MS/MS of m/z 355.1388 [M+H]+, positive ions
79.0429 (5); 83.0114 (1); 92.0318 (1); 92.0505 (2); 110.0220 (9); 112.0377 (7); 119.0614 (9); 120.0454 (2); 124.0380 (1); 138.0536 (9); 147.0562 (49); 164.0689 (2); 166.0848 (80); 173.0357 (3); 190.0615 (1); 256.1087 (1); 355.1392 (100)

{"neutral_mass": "354.1304", "candidate_formulas": "C13H27ClN4OS2 (+0.1 ppm), C16H17F3N4O2 (+3.3 ppm), C13H21ClF6N2 (+5.0 ppm); 80 CHNOPSFCl formulas within 10 ppm", "formula": "C16H17F3N4O2", "groups": "amide, tertiary amine, pyridine, piperidine, trifluoromethyl", "name": "5-(pyridin-4-yl)-N-[1-(2,2,2-trifluoroethyl)piperidin-4-yl]-1,2-oxazole-3-carboxamide", "smiles": "O=C(NC1CCN(CC(F)(F)F)CC1)c1cc(-c2ccncc2)on1", "instrument": "Bruker timsTOF Pro 2", "collision_energy": "stepped 20/40/60 eV", "ccs": "183.2"}
